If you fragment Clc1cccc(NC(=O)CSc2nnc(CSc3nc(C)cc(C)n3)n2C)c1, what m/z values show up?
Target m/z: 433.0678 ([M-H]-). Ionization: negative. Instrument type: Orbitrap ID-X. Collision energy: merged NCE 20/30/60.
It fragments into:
57.9752	7	CNS-
139.0328	100
197.9776	5	C8H5ClNOS-
266.0532	14	C10H12N5S2-
306.0487	2	C12H12N5OS2-
359.0837	2
433.0673	16	C18H18ClN6OS2-
